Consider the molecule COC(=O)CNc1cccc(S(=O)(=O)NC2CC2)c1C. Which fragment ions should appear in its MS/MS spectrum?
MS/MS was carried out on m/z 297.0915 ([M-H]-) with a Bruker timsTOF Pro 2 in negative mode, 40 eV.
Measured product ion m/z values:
strong (>30%): 116.0512 117.0589 118.0667 120.0130 145.0544 178.0876 182.0284 195.0231
